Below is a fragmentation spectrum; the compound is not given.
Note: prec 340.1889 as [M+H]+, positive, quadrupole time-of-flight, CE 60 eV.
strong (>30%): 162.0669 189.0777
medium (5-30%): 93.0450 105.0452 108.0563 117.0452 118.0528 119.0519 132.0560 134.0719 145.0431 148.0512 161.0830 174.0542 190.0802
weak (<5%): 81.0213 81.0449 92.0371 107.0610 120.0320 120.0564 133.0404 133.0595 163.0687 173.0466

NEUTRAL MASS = 339.1808
PRECURSOR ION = C17H22N7O+
FRAGMENTS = 189.0777 C9H9N4O+, 162.0669 C8H8N3O+, 148.0512 C7H6N3O+, 134.0719 C7H8N3+, 132.0560 C7H6N3+, 118.0528 C7H6N2+, 108.0563 C5H6N3+, 93.0450 C5H5N2+
FORMULA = C17H21N7O
RDBE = 11
GROUPS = amide, piperidine, pyrazole
NAME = 2',5'-dimethyl-4'-[4-(1H-pyrazol-5-yl)piperidine-1-carbonyl]-2'H-1,3'-bipyrazole
SMILES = Cc1nn(C)c(-n2cccn2)c1C(=O)N1CCC(c2ccn[nH]2)CC1
